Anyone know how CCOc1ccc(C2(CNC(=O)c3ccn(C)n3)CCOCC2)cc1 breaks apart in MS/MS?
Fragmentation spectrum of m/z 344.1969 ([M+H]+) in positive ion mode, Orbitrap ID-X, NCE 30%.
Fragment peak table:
peak 97.064 / 25 = C6H9O+
peak 107.049 / 4 = C7H7O+
peak 109.039 / 100 = C5H5N2O+
peak 126.066 / 87 = C5H8N3O+
peak 127.050 / 47
peak 135.080 / 15 = C9H11O+
peak 145.064 / 35 = C10H9O+
peak 147.080 / 5 = C10H11O+
peak 161.096 / 3 = C11H13O+
peak 173.096 / 74 = C12H13O+
peak 175.111 / 16 = C12H15O+
peak 189.127 / 5 = C13H17O+
peak 192.113 / 10 = C10H14N3O+
peak 201.127 / 46 = C14H17O+
peak 219.138 / 5 = C14H19O2+
peak 222.123 / 5 = C11H16N3O2+
